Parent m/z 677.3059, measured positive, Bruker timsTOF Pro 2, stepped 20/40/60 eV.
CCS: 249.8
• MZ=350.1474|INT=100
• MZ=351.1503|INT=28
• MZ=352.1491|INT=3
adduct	[2M+Na]+
formula	C18H21N3O3
precursor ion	C36H42N6NaO6+
fragments	350.1474 C18H21N3NaO3+
